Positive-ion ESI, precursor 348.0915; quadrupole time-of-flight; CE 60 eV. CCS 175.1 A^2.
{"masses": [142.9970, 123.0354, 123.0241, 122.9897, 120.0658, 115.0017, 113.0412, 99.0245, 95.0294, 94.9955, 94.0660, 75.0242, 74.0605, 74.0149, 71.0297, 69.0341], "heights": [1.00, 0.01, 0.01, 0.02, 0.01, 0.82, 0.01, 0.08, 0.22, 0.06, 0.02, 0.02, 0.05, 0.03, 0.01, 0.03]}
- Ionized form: [M+H]+
- Determine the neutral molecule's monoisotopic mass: 347.0839
- Which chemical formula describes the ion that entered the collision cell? C14H19FNO6S+
- What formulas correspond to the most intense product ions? 115.0017 C5H4FS+, 95.0294 C6H4F+, 94.9955 C5H3S+, 74.0605 C3H8NO+
- Give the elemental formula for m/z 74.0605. C3H8NO+
- If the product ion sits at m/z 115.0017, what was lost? C9H15NO6
- Empirical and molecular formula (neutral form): C14H18FNO6S
- Anyone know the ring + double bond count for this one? 6
- Structural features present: carboxylic acid, amide, alcohol, benzene ring, aryl fluoride
- Write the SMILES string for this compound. c1cc(S(=O)(=O)C(C)CC(=O)NCC(C)(O)C(=O)O)ccc1F
